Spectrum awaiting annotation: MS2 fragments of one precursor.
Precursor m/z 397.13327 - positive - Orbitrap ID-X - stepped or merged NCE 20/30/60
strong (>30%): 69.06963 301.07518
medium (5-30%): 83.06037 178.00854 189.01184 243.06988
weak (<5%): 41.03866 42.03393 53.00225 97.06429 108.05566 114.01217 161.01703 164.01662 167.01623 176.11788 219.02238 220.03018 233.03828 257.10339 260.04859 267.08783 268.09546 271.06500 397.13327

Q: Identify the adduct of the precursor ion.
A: [M+H]+
Q: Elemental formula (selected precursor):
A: C20H21N4O3S+
Q: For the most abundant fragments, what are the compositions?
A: 301.07518 C14H13N4O2S+; 83.06037 C4H7N2+; 69.06963 C5H9+
Q: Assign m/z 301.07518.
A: C14H13N4O2S+
Q: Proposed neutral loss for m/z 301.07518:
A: C6H8O
Q: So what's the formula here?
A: C20H20N4O3S
Q: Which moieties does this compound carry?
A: amide; benzene ring; pyrazole; thiazole
Q: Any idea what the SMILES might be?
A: Cc1cc(NC(=O)C2CCCC2)n(-c2nc(-c3ccc4c(c3)OCO4)cs2)n1
